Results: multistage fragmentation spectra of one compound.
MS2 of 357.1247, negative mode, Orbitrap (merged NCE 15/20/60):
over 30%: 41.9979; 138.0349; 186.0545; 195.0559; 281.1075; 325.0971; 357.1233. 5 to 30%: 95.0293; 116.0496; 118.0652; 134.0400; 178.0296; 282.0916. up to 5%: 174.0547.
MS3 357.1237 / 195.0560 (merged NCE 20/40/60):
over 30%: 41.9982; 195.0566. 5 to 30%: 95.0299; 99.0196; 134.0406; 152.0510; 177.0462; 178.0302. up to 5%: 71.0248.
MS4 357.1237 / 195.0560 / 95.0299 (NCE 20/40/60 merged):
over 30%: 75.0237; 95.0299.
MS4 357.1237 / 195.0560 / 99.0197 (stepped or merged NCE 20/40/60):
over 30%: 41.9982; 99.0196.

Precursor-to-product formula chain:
C19H18FN2O4-, minus C7H11FO3 gives C12H7N2O-
Question: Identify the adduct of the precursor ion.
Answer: [M-H]-
Question: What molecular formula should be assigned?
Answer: C19H19FN2O4
Question: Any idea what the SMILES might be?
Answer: COC(=O)C(Cc1ccccc1)NC(=O)CNC(=O)c1ccc(F)cc1
